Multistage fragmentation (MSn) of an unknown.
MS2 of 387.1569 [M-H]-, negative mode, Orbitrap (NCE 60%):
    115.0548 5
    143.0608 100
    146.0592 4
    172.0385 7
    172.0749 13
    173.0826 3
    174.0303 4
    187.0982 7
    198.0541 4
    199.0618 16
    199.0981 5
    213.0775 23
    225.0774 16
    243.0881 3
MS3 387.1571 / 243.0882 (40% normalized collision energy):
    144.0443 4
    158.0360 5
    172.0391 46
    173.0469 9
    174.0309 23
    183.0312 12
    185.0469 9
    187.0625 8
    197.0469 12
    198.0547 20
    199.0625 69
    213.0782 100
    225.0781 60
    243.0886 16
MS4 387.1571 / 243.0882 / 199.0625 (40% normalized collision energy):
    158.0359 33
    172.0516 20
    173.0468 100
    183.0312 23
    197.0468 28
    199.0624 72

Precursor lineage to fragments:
C21H19N6O2-, minus C9H8N2 gives C12H11N4O2-, minus C2H4O gives C10H7N4O-
Question: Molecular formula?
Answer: C21H20N6O2
Question: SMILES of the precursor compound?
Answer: O=C(Nc1ccc2nc(N3CCOCC3)[nH]c2c1)c1cn[nH]c1-c1ccccc1
